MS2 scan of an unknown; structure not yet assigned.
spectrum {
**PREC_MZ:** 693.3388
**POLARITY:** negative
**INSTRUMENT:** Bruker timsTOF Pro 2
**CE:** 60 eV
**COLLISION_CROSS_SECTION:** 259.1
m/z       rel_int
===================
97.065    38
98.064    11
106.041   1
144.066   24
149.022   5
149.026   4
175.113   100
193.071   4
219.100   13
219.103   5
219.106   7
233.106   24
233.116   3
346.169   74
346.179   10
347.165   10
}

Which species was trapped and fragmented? [2M-H]-
Write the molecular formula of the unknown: C19H25NO5
Functional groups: carboxylic acid, amide, benzene ring, morpholine
Candidate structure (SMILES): O=C(O)CC1CN(C(=O)C(OC2CCCC2)c2ccccc2)CCO1
